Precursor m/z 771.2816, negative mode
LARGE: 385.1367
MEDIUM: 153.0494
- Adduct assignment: [2M-H]-
- Assigned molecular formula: C16H26N4O3S2
- Deduced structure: CCCS(=O)(=O)N1CCC(NC(=O)Nc2nc3c(s2)CCCC3)CC1
- Which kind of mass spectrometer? Bruker timsTOF Pro 2
- Energy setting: 40 eV
- CCS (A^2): 265.2
